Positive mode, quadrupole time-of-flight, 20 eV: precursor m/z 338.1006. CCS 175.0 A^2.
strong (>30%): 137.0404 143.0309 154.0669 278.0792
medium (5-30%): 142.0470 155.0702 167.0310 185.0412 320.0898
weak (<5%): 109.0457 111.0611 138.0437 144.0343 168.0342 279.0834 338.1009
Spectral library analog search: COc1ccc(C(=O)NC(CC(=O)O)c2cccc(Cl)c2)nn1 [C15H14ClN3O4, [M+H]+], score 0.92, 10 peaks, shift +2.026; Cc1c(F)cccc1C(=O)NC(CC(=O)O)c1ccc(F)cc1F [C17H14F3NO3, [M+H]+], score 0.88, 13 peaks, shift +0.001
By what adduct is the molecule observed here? [M+H]+
Which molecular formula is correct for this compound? C17H14F3NO3
For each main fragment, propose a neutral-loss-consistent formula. 320.0898 C17H13F3NO2+, 278.0792 C15H11F3NO+, 185.0412 C9H7F2O2+
Number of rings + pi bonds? 10
Can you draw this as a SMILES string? c1cc(F)cc(F)c1C(CC(=O)O)NC(=O)c1cc(C)cc(F)c1
